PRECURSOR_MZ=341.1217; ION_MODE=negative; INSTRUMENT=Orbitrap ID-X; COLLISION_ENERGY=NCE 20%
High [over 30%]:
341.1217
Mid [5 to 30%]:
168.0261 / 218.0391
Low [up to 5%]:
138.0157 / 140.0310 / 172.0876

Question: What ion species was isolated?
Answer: [M-H]-
Question: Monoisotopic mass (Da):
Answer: 342.1292
Question: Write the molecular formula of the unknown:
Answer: C18H16F2N4O
Question: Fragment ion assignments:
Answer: 168.0261 C8H4F2NO-
Question: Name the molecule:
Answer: N-[(3,5-DIFLUOROPHENYL)METHYL]-6-(3,5-DIMETHYL-1H-PYRAZOL-1-YL)PYRIDINE-3-CARBOXAMIDE
Question: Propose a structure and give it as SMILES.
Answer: Cc1cc(C)n(-c2ccc(C(=O)NCc3cc(F)cc(F)c3)cn2)n1
